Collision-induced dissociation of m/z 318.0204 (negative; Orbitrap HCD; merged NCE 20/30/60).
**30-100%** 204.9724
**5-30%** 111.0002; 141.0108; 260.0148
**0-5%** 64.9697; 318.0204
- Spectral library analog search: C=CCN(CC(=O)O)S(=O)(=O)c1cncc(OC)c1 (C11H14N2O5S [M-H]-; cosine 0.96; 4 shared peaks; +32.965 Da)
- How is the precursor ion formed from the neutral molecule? [M-H]-
- What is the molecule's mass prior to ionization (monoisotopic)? 319.0281
- Composition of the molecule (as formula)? C12H14ClNO5S
- Fragment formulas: 260.0148 C10H11ClNO3S-; 204.9724 C7H6ClO3S-; 111.0002 C6H4Cl-
- Proposed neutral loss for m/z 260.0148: C2H2O2
- Candidate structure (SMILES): C=CCN(CC(=O)O)S(=O)(=O)c1ccc(OC)c(Cl)c1
- Can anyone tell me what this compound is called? 2-[N-(prop-2-en-1-yl)-3-chloro-4-methoxybenzenesulfonamido]acetic acid
